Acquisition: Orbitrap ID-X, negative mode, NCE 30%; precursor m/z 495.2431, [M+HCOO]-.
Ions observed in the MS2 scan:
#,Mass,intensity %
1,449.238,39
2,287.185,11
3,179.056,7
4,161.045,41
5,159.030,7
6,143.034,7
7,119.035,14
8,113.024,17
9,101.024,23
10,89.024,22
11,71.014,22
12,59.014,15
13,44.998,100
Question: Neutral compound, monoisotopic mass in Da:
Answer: 450.2465
Question: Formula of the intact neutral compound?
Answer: C21H38O10
Question: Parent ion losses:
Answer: CH2O2 (formic acid from the adduct) to 449.238
Question: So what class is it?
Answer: Prenol lipids / Terpene glycosides
Question: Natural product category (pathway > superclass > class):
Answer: Terpenoids / Sesquiterpenoids
Question: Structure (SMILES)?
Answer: CC(C)(OC1OC(CO)C(O)C(O)C1O)C1CCC(O)(CO)C2CC(O)C(C)(O)C2C1
Question: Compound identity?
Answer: Atractyloside B
Question: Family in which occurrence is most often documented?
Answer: Asteraceae
